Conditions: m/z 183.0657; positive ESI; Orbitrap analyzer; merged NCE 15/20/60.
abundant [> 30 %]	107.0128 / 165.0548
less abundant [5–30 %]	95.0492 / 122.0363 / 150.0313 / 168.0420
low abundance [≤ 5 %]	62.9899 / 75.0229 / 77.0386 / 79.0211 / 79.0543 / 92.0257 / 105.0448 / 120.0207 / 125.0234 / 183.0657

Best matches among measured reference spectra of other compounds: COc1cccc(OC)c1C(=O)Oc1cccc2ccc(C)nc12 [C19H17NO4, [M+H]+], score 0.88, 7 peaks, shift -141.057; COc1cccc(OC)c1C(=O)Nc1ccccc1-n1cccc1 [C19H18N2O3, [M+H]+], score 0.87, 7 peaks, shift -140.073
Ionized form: [M+H]+
What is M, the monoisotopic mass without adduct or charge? 182.0579
Which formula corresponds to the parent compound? C9H10O4
Compound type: Benzene and substituted derivatives / Benzoic acids and derivatives
Which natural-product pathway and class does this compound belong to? Shikimates and Phenylpropanoids > Phenolic acids (C6-C1) > Simple phenolic acids
Assigned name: 2,6-DIMETHOXYBENZOIC ACID
Any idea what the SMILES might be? COc1cccc(OC)c1C(=O)O
From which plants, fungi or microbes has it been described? Molineria capitulata, Curculigo orchioides
